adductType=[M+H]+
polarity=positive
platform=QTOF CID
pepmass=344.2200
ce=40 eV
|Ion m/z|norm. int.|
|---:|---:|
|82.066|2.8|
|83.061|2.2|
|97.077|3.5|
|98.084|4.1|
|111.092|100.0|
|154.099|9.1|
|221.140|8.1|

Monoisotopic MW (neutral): 343.2121
Formula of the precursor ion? C17H26N7O+
Annotate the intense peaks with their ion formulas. 221.140 C11H17N4O+, 154.099 C7H12N3O+, 111.092 C6H11N2+
Calculated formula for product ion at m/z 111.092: C6H11N2+
What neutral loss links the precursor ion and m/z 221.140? C6H9N3
Deduce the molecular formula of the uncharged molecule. C17H25N7O
Compute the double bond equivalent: 9
Groups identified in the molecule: tertiary amine; piperazine
Structure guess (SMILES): Cc1nnc(CN2CCN(C)C(c3nc(C4CC4)no3)C2)n1C1CC1
